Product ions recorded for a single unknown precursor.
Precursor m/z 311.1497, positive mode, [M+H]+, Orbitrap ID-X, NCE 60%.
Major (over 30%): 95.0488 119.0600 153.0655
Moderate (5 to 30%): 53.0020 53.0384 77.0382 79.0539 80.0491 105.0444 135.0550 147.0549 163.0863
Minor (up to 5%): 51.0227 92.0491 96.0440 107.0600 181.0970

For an [M+H]+ ion, the uncharged species has mass 311.1497 - 1.0073 = 310.1424 Da.
A 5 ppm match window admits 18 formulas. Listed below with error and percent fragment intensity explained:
C17H18N4O2 -1.8 ppm, 100%
C8H20FN8O2P -2.1 ppm, 72%
C12H18F4N4O +2.4 ppm, 35%
C10H15FN10O +3.2 ppm, 69%
C17H18N4O2 was retained as the molecular formula: -1.8 ppm, RDBE 11, best fragment agreement.
MS2 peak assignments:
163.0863 C9H11N2O+, loss of C8H8N2O
147.0549 C8H7N2O+, loss of C9H12N2O
135.0550 C7H7N2O+, loss of C10H12N2O
119.0600 C7H7N2+, loss of C10H12N2O2
105.0444 C6H5N2+, loss of C11H14N2O2
79.0539 C6H7+, loss of C11H12N4O2
77.0382 C6H5+, loss of C11H14N4O2; phenyl
Product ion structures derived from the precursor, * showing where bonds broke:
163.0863 *C(=O)c1cc(C2CC2)nn1CC
147.0549 *N1CC(=O)Nc2ccccc21
135.0550 *C(=O)c1cc(C2CC2)nn1*
119.0600 *Cn1nc(C2CC2)cc1*
So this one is 4-(3-cyclopropyl-1-ethyl-1H-pyrazole-5-carbonyl)-1,2,3,4-tetrahydroquinoxalin-2-one, C17H18N4O2, with SMILES CCn1nc(C2CC2)cc1C(=O)N1CC(=O)Nc2ccccc21.
